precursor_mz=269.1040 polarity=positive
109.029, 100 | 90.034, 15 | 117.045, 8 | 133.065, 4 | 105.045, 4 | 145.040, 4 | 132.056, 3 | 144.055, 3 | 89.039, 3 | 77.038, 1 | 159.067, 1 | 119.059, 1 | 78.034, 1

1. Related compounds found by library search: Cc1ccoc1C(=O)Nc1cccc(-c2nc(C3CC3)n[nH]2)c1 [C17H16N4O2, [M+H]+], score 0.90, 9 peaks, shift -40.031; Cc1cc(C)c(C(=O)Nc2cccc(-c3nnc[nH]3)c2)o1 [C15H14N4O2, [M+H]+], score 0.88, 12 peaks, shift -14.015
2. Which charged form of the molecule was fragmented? [M+H]+
3. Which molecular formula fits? C14H12N4O2
4. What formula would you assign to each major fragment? 144.055 C8H6N3+, 109.029 C6H5O2+, 90.034 C6H4N+
5. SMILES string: C(=O)(Nc1cccc(-c2nnc[nH]2)c1)c1ccc(C)o1
6. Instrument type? Bruker timsTOF Pro 2
7. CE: 60 eV
8. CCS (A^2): 168.3
